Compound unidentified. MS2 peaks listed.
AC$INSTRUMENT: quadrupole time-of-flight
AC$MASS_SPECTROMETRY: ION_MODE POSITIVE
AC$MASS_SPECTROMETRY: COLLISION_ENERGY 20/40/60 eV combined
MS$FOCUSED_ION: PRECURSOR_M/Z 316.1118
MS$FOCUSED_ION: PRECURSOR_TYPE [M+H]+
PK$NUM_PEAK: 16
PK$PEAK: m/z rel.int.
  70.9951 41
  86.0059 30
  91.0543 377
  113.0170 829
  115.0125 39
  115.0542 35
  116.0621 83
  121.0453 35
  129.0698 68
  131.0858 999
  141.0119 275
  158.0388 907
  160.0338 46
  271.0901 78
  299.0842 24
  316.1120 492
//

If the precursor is [M+H]+, then M = 316.1118 - 1.0073 = 315.1045 Da.
47 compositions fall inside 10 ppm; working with C16H17N3O2S (+1.2 ppm; RDBE 10).
MS2 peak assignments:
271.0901 C15H15N2OS+, loss of formamide (or NH3 + CO) (CH3NO)
158.0388 C5H8N3OS+, loss of C11H10O
141.0119 C5H5N2OS+, loss of C11H13NO
131.0858 C10H11+, loss of C6H7N3O2S
129.0698 C10H9+, loss of C6H9N3O2S
116.0621 C9H8+, loss of C7H10N3O2S
115.0542 C9H7+, loss of C7H11N3O2S
113.0170 C4H5N2S+, loss of C12H13NO2
91.0543 C7H7+, loss of C9H11N3O2S; benzyl/tropylium
Substructures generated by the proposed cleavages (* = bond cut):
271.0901 *Cc1csc(NC(=O)C2CCCc3ccccc32)n1
158.0388 *Nc1nc(CC(N)=O)cs1
141.0119 *c1nc(CC(N)=O)cs1
131.0858 *C1CCCc2ccccc21
Verdict: N-[4-(carbamoylmethyl)-1,3-thiazol-2-yl]-1,2,3,4-tetrahydronaphthalene-1-carboxamide, formula C16H17N3O2S, SMILES NC(=O)Cc1csc(NC(=O)C2CCCc3ccccc32)n1.
